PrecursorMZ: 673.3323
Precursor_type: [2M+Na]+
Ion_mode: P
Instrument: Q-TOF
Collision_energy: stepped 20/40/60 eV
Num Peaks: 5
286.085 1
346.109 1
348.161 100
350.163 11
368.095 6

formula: C17H27NO3S
fragments: 348.161 C17H27NNaO3S+
